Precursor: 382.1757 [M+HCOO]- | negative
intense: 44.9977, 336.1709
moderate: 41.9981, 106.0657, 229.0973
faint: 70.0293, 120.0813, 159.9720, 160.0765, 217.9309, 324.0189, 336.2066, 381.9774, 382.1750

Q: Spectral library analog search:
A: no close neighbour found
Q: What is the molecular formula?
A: C20H23N3O2
Q: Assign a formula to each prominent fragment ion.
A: 336.1709 C20H22N3O2-, 229.0973 C13H13N2O2-, 106.0657 C7H8N-
Q: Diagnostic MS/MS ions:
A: 41.9981 = cyanate
Q: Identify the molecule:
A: 3-[1-(3,4-DIMETHYLPHENYL)-2-OXOPYRROLIDIN-3-YL]-1-(2-METHYLPHENYL)UREA
Q: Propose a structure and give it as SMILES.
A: Cc1ccc(N2CCC(NC(=O)Nc3ccccc3C)C2=O)cc1C
Q: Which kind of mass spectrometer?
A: Orbitrap ID-X
Q: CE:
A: merged NCE 15/20/60
